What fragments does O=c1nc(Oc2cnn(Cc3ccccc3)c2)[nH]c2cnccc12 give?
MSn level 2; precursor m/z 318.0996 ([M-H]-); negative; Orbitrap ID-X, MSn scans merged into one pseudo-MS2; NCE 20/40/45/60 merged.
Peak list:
Ion m/z	height	label
41.998	13	CNO-
65.014	8	C3HN2-
108.020	15
117.033	7	C6H3N3-
119.025	33
145.028	11	C7H3N3O-
167.036	6
184.039	19
200.033	9
227.044	13	C10H5N5O2-
318.098	100	C17H12N5O2-
